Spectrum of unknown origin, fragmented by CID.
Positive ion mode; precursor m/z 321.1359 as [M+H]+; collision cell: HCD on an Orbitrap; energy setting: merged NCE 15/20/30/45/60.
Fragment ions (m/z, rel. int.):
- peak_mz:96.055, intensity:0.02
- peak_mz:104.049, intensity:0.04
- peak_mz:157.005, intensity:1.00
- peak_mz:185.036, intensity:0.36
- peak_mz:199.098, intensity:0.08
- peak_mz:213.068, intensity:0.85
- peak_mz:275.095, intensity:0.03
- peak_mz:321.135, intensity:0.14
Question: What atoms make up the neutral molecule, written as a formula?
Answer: C17H21ClN2O2
Question: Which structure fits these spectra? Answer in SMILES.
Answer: CCOc1cc(CNCc2ccccn2)cc(Cl)c1OCC
